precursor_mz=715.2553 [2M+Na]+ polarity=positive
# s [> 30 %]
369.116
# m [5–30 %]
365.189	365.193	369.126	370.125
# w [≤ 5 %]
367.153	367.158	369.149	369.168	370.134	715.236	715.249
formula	C18H19FN2O4
precursor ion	C36H38F2N4NaO8+
instrument	Bruker timsTOF Pro 2
collision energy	20 eV
ccs	259.1
